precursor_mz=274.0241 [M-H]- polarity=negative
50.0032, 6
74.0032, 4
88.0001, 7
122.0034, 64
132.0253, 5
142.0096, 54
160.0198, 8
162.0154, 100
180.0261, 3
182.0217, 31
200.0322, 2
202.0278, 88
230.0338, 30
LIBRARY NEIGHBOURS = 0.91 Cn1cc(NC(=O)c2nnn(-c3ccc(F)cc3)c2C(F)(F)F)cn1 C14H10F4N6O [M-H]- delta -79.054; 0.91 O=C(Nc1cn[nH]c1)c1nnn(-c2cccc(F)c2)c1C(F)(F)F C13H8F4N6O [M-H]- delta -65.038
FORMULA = C10H5F4N3O2
FRAGMENTS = 230.0338 C9H4F4N3-
GROUPS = carboxylic acid, benzene ring, trifluoromethyl, aryl fluoride
SMILES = c1(C(F)(F)F)c(C(=O)O)nnn1-c1cccc(F)c1
INSTRUMENT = Orbitrap ID-X
COLLISION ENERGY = NCE 15/20/60 merged
